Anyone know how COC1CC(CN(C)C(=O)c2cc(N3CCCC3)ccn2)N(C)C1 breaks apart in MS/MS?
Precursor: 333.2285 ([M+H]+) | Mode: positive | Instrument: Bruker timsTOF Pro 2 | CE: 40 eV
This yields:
strong (>30%): 128.1074 [C7H14NO+] 96.0814 [C6H10N+]
medium (5-30%): 147.0921 [C9H11N2+] 333.2299 [C18H29N4O2+] 94.0657 [C6H8N+]
weak (<5%): 206.1290 [C11H16N3O+] 81.0579 [C5H7N+] 270.1605 [C16H20N3O+]
Ion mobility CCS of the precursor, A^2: 179.4
